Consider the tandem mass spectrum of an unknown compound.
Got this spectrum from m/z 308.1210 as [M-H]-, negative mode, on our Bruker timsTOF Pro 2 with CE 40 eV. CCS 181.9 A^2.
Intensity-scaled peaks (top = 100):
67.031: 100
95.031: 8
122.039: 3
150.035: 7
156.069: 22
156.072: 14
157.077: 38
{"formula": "C18H16FN3O", "smiles": "O=C(NCc1ccc(F)cc1)c1ccc(Cn2ccnc2)cc1"}
